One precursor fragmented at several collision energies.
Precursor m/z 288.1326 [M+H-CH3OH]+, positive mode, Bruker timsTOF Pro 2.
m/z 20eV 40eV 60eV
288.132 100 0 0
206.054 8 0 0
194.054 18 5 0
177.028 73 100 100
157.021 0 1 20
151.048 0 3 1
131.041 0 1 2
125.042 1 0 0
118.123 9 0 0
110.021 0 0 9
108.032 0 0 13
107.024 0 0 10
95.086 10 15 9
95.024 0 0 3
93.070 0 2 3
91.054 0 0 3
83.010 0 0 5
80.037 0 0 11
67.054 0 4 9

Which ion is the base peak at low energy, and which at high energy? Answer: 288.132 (C13H17F3N3O+) and 177.028 (C6H4F3N2O+), respectively.
FORMULA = C14H20F3N3O2
SMILES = COC1(CNC(=O)c2cnn(CC(F)(F)F)c2)CCCCC1
